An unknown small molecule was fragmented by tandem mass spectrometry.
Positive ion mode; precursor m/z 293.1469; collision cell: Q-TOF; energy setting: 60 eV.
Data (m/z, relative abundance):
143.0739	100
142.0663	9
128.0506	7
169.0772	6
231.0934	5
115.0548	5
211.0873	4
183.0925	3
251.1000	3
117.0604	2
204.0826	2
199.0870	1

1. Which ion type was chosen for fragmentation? [M+H]+
2. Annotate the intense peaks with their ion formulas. 231.0934 C13H12FN2O+; 128.0506 C6H7FNO+; 115.0548 C6H8FO+
3. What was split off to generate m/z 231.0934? C3H7F
4. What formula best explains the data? C16H18F2N2O
5. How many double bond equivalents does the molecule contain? 8
6. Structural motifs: amide; benzene ring; pyridine
7. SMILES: Cc1ccc2cc(C(=O)N(CC(F)F)C(C)C)ccc2n1
